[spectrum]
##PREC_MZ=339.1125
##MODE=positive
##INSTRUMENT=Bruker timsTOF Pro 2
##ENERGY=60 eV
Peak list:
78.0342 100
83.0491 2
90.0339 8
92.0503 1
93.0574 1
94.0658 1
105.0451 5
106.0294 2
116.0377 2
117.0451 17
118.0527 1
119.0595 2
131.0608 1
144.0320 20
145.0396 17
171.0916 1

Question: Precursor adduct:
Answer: [M+H]+
Question: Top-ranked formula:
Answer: C14H18N4O4S
Question: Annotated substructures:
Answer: amide; sulfonamide; pyridine; imidazole
Question: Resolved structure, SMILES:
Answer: CC1(CNC(=O)c2nc(S(N)(=O)=O)c3ccccn23)CCOC1
